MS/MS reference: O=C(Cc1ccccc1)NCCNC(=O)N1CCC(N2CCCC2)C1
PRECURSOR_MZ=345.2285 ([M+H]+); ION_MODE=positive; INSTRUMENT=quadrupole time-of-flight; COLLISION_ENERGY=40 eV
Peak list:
strong (>30%): 113.1077 [C6H13N2+], 141.1391 [C8H17N2+]
medium (5-30%): 70.0656 [C4H8N+], 87.0554 [C3H7N2O+], 91.0546 [C7H7+], 96.0813 [C6H10N+], 124.1125 [C8H14N+], 139.0870 [C7H11N2O+], 167.1184 [C9H15N2O+]
weak (<5%): 72.0814 [C4H10N+], 84.0806 [C5H10N+], 112.1123 [C7H14N+]
Ion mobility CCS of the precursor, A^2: 174.9
